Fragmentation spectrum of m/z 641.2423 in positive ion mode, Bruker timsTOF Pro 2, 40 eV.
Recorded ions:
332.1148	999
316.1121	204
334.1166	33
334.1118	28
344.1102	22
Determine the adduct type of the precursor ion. [2M+Na]+. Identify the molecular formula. C13H19N5O2S. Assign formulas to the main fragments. 332.1148 C13H19N5NaO2S+.
